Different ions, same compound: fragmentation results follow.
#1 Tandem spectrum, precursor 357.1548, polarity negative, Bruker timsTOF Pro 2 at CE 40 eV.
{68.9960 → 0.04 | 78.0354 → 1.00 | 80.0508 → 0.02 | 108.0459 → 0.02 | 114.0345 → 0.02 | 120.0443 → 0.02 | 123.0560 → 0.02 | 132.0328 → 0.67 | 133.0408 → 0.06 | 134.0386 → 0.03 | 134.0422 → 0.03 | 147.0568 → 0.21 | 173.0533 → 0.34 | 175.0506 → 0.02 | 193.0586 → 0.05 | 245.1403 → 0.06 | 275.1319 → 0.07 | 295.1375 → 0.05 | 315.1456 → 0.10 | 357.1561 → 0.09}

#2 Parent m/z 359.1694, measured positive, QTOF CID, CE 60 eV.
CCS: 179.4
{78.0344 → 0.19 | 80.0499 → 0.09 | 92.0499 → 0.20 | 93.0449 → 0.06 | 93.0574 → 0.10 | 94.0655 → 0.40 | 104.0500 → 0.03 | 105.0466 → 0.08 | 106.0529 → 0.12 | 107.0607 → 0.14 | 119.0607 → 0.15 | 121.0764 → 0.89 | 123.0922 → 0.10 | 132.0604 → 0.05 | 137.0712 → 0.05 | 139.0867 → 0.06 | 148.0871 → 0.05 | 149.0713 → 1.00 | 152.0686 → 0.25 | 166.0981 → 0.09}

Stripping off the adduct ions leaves 358.1621 from 357.1548 as [M-H]-, 358.1621 from 359.1694 as [M+H]+.
Q: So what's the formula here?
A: C16H21F3N4O2
Q: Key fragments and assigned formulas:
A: from the [M+H]+ precursor, 152.0686 C6H9F3N+, 149.0713 C8H9N2O+, 121.0764 C7H9N2+, 94.0655 C6H8N+, 92.0499 C6H6N+
Q: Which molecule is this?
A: N-[1-acetyl-6-(trifluoromethyl)piperidin-3-yl]-4-(dimethylamino)pyridine-3-carboxamide
Q: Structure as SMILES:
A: CC(=O)N1CC(NC(=O)c2cnccc2N(C)C)CCC1C(F)(F)F
